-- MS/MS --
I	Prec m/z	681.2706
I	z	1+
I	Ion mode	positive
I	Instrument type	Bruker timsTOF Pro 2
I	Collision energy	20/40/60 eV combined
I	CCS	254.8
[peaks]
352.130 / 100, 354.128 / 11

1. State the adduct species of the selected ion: [2M+Na]+
2. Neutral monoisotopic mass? 329.1409
3. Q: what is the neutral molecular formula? C14H23N3O4S
4. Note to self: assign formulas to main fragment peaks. 352.130 C14H23N3NaO4S+
